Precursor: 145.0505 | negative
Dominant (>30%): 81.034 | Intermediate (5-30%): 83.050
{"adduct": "[M-H]-", "formula": "C6H10O4", "precursor_ion": "C6H9O4-", "fragments": "83.050 C5H7O-; 81.034 C5H5O-", "smiles": "O=C(O)CCCCC(=O)O", "name": "adipic acid", "reported_from": "Homo sapiens, Arabidopsis thaliana", "instrument": "Orbitrap ID-X", "collision_energy": "NCE 60"}
